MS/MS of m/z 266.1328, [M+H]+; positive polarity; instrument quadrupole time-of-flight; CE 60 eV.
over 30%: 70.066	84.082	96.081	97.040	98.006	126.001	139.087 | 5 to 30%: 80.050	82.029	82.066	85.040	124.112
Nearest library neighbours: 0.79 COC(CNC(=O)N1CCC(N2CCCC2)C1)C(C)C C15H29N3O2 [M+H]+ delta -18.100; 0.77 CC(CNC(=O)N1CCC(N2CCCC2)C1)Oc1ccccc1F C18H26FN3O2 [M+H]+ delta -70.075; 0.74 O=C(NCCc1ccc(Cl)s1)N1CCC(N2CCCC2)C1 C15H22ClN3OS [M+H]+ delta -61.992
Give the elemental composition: C13H19N3OS
Assign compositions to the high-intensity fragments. 139.087 C7H11N2O+, 126.001 C5H4NOS+, 98.006 C4H4NS+, 96.081 C6H10N+, 84.082 C5H10N+
To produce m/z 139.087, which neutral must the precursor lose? C6H9NS
Key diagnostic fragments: 70.066 = pyrrolinium (proline/pyrrolidine immonium)
Any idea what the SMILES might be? N(C(=O)N1CCC(N2CCCC2)C1)c1ccsc1
